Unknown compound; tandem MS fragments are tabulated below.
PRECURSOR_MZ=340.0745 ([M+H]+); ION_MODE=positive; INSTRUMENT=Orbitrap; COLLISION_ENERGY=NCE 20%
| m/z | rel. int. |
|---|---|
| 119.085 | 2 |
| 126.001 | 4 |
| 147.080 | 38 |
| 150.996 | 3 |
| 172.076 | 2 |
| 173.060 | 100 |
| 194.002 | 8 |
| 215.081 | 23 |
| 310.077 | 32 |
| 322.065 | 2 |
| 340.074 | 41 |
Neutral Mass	339.0678
Precursor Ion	C17H14N3O3S+
Fragments	194.002 C7H4N3O2S+; 173.060 C11H9O2+; 147.080 C10H11O+
Formula	C17H13N3O3S
Rdbe	13
Groups	amide, benzene ring, furan, thiophene
Smiles	Cc1ccc2c(C)c(C(=O)Nc3nonc3-c3cccs3)oc2c1
